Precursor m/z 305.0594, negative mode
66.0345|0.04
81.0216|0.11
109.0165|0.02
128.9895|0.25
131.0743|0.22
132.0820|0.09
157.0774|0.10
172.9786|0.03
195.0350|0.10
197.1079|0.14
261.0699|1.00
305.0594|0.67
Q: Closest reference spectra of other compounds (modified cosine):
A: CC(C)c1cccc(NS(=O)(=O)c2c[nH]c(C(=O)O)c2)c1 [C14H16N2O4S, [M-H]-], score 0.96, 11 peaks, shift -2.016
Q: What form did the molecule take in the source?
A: [M-H]-
Q: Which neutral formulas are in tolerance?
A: C11H12F2N2O6 (+1.1 ppm), C14H14N2O4S (-2.5 ppm), C14H17ClF2OS (+3.3 ppm), C8H19ClN2O6S (+4.7 ppm); 72 CHNOPSFCl formulas within 10 ppm
Q: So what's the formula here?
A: C14H14N2O4S
Q: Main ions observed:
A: 261.0699 C13H13N2O2S-, 195.0350 C9H9NO2S-, 172.9786 C5H3NO4S-, 132.0820 C9H10N-, 131.0743 C9H9N-, 128.9895 C4H3NO2S-, 81.0216 C4H3NO-, 66.0345 C4H4N-
Q: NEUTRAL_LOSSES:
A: CO2 (carbon dioxide) to 261.0699
Q: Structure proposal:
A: O=C(O)c1cc(S(=O)(=O)Nc2ccc3c(c2)CCC3)c[nH]1
Q: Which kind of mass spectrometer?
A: Bruker timsTOF Pro 2
Q: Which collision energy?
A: stepped 20/40/60 eV
Q: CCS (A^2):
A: 166.3
